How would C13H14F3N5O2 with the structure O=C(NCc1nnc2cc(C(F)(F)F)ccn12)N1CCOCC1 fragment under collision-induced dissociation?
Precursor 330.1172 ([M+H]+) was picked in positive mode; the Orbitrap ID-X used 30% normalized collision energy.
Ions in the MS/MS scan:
large [above 30% of base peak]: [88.0756 [C4H10NO+] 243.0490 [C9H6F3N4O+]]
medium [5-30%]: [114.0550 [C5H8NO2+] 200.0431 [C8H5F3N3+]]
small [below 5%]: [330.1175 [C13H15F3N5O2+]]
